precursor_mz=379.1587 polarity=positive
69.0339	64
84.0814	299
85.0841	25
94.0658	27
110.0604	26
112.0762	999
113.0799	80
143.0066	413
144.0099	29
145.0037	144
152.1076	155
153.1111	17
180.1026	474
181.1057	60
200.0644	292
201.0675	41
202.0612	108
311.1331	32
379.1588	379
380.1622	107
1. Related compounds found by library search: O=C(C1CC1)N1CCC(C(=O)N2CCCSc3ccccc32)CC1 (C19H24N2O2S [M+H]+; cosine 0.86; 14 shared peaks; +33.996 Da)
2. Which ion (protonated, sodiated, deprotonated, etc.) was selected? [M+H]+
3. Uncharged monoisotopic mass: 378.1510
4. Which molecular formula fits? C20H24ClFN2O2
5. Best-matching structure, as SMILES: O=C(C1CC1)N1CCC(C(=O)N(Cc2c(F)cccc2Cl)C2CC2)CC1
6. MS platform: Bruker timsTOF Pro 2
7. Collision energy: 20/40/60 eV combined
8. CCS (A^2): 183.2
